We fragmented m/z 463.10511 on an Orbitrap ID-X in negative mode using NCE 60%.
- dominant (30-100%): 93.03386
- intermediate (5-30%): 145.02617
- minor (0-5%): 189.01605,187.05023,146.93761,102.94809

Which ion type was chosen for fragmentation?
[M+Cl]-
Proposed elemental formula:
C23H19F3N2O3
Unsaturation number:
14
Which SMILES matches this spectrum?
O=C(NCCOc1ccccc1)c1ccccc1NC(=O)c1ccccc1C(F)(F)F
